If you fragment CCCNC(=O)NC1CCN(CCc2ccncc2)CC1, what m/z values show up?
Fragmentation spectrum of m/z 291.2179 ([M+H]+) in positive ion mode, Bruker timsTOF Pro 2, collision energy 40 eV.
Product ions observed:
198.160 <25>
189.139 <54>
155.119 <66>
139.088 <37>
113.108 <48>
106.066 <26>
96.082 <12>
70.066 <100>
